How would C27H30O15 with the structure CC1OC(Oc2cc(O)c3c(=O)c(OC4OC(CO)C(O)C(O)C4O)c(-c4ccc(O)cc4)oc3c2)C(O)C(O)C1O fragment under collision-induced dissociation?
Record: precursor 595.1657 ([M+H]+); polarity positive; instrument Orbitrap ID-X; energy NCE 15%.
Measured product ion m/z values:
over 30%: 287.055 [C15H11O6+],433.113 [C21H21O10+]
up to 5%: 85.028 [C4H5O2+],145.049 [C6H9O4+]
